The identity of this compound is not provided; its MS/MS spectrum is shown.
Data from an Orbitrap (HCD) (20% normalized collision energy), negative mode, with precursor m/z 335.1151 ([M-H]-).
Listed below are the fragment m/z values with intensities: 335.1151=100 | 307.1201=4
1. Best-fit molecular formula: C18H16N4O3
2. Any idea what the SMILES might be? c1n[nH]c(-c2ccc3c(c2)OCO3)c1C(=O)N(C)Cc1ccncc1
3. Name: 5-(1,3-dioxaindan-5-yl)-N-methyl-N-[(pyridin-4-yl)methyl]-1H-pyrazole-4-carboxamide
